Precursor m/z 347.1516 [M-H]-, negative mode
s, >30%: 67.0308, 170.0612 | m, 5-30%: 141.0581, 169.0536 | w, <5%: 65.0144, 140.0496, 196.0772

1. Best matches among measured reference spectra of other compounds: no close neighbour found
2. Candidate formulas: C20H20N4O2 (+0.7 ppm), C13H26F2O8 (-2.0 ppm), C12H24N6O4S (+2.6 ppm), C10H26F2N6OS2 (+3.2 ppm), C17H26F2O3S (+5.2 ppm); 62 CHNOPSFCl formulas within 10 ppm
3. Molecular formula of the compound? C20H20N4O2
4. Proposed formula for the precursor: C20H19N4O2-
5. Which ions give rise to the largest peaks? 170.0612 C11H8NO-, 141.0581 C10H7N-, 67.0308 C3H3N2-
6. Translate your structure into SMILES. O=C(c1ccc(-c2ccccc2)[nH]c1=O)N1CCCC(n2cccn2)C1
7. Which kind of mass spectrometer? Bruker timsTOF Pro 2
8. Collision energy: 60 eV
9. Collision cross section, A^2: 186.7
